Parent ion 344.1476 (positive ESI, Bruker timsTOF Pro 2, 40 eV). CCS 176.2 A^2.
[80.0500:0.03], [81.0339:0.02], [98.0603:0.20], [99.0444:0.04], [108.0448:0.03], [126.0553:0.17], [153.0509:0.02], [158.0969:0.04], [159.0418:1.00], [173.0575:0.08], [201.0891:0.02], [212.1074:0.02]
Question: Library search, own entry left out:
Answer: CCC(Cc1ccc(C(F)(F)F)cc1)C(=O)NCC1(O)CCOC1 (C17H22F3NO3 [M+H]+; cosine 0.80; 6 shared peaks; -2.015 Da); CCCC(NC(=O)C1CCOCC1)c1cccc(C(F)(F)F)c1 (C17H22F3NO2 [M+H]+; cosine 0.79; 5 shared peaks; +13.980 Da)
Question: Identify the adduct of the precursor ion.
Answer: [M+H]+
Question: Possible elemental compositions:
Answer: C17H20F3NO3 (+2.3 ppm), C9H19F2N7O5 (-3.6 ppm), C16H26NO3PS (+9.4 ppm); 54 CHNOPSFCl formulas within 10 ppm
Question: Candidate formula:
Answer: C17H20F3NO3
Question: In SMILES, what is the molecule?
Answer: CC(C)(CNC(=O)C1CCC1C(=O)O)c1ccc(C(F)(F)F)cc1
